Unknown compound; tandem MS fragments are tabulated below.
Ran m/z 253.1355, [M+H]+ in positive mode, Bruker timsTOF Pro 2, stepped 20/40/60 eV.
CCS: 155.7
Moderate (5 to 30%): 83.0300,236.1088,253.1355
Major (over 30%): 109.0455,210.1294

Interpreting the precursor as [M+H]+ gives M = 253.1355 - 1.0073, i.e. 252.1282 Da.
Accurate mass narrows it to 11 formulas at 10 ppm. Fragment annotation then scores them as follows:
C6H17FN8S +0.5 ppm, 3%
C13H17FN2O2 +3.2 ppm, 90%
C8H18ClFN6 +6.6 ppm, 3%
m/z 109.0455: C7H6F+ (C13H17FN2O2); unassigned (C6H17FN8S).
In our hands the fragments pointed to C13H17FN2O2: +3.2 ppm, RDBE 6.
The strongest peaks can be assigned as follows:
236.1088 C13H15FNO2+, loss of ammonia (H3N)
210.1294 C12H17FNO+, loss of isocyanic acid (CHNO)
109.0455 C7H6F+, loss of C6H12N2O2; fluorobenzyl
Identified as NC(=O)N(Cc1cccc(F)c1)CC1CCCO1 (molecular formula C13H17FN2O2).
